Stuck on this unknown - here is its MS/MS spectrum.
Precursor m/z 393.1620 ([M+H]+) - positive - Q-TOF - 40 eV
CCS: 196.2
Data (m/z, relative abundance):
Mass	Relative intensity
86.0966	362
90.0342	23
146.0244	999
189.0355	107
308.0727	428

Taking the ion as [M+H]+, the neutral mass is 393.1620 - 1.0073 = 392.1547 Da.
Accurate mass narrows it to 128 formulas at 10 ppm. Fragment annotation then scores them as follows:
C20H22F2N2O4 -0.1 ppm, 100%
C15H20N8O5 -2.4 ppm, 100%
C23H21FN2O3 +2.8 ppm, 100%
Both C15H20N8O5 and C23H21FN2O3 rationalize the MS/MS pattern to the same extent, and the correct formula is C23H21FN2O3 (+2.8 ppm, RDBE 14).
Formulas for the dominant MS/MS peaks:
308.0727 C18H11FNO3+, loss of piperidine (C5H11N)
189.0355 C11H6FO2+, loss of C12H16N2O
86.0966 C5H12N+, loss of C18H10FNO3
Putative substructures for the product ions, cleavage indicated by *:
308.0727 *C(=O)c1ccccc1NC(=O)c1ccc(-c2ccccc2F)o1
189.0355 *C(=O)c1ccc(-c2ccccc2F)o1
86.0966 *N1CCCCC1
The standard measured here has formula C23H21FN2O3 and structure c1cccc(C(=O)N2CCCCC2)c1NC(=O)c1ccc(-c2ccccc2F)o1.
